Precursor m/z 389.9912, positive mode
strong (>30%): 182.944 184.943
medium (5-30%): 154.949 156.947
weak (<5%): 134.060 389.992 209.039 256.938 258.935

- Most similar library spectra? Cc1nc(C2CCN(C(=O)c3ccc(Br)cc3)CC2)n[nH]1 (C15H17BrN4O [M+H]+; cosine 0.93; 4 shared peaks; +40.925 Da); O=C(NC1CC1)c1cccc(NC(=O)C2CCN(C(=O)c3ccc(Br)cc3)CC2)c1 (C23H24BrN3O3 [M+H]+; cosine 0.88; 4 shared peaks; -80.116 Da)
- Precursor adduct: [M+H]+
- Write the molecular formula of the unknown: C16H12BrN3O2S
- Precursor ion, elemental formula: C16H13BrN3O2S+
- Give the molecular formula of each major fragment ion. 182.944 C7H4BrO+, 154.949 C6H4Br+
- SMILES: COc1ccc(-c2nsc(NC(=O)c3ccccc3Br)n2)cc1
- Which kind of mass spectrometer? Bruker timsTOF Pro 2
- Which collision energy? 40 eV
- CCS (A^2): 180.0
